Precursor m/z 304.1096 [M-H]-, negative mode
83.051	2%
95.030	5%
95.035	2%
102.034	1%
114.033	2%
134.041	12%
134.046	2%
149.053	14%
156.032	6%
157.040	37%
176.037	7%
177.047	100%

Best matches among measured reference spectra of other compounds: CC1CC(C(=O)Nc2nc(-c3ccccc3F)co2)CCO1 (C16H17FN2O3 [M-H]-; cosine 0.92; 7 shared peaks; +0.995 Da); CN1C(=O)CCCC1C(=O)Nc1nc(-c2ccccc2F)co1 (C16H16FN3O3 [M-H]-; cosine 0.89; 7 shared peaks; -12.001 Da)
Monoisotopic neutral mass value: 305.1176
Formula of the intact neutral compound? C15H16FN3O3
Which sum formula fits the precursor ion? C15H15FN3O3-
Can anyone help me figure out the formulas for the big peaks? 177.047 C9H6FN2O-, 157.040 C9H5N2O-, 149.053 C8H6FN2-
Resolved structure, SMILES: O=C(CCCCC(N)=O)Nc1nc(-c2ccccc2F)co1
Annotated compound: N'-[4-(2-fluorophenyl)-1,3-oxazol-2-yl]hexanediamide
Instrument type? Bruker timsTOF Pro 2
Which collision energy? 40 eV
CCS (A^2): 174.1
